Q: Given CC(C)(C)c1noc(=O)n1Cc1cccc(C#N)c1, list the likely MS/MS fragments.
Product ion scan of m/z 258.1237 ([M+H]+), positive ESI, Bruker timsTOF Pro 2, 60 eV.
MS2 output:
89.039;1.000 [C7H5+] 116.050;0.583 [C8H6N+]
90.034;0.075
